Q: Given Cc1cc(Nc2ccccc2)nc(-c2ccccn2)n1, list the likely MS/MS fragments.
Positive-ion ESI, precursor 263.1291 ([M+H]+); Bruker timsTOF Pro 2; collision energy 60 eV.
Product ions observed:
{"mass": [77.0394, 78.0357, 91.0550, 105.0455, 115.0546, 117.0578, 118.0655, 142.0657], "int": [1.00, 0.48, 0.19, 0.31, 0.05, 0.09, 0.07, 0.22]}
CCS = 163.0
